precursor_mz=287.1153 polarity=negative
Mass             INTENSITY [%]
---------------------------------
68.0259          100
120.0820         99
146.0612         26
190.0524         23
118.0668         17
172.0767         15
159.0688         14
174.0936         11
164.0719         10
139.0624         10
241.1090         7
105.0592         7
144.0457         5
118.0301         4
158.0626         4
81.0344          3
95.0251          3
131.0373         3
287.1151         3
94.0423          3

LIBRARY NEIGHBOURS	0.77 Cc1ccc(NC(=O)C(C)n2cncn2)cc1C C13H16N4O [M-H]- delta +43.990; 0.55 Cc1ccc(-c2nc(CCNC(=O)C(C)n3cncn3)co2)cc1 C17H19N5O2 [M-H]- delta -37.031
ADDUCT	[M-H]-
CANDIDATE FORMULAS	C14H16N4O3 (+1.2 ppm), C10H21FO8 (+1.8 ppm), C8H21ClN4O5 (+8.8 ppm), C12H15F3N4O (+9.7 ppm); 29 CHNOPSFCl formulas within 10 ppm
FORMULA	C14H16N4O3
FRAGMENTS	190.0524 C10H8NO3-, 174.0936 C11H12NO-, 172.0767 C11H10NO-, 164.0719 C9H10NO2-, 146.0612 C9H8NO-, 120.0820 C8H10N-, 118.0668 C8H8N-, 68.0259 C2H2N3-
SMILES	C(=O)(O)CCc1cccc(NC(=O)C(C)n2cncn2)c1
INSTRUMENT	Bruker timsTOF Pro 2
COLLISION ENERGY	40 eV
CCS	164.2
